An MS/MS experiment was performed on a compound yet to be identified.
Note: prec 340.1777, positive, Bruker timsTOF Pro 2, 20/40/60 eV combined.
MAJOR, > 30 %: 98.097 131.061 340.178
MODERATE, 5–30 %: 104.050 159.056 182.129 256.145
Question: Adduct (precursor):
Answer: [M+H]+
Question: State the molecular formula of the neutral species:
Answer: C18H21N5O2
Question: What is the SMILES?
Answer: Cc1nc(C2CCCCCN2C(=O)Cc2c[nH]c3ncccc23)no1
Question: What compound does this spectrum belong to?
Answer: 1-[2-(5-methyl-1,2,4-oxadiazol-3-yl)azepan-1-yl]-2-{1H-pyrrolo[2,3-b]pyridin-3-yl}ethan-1-one
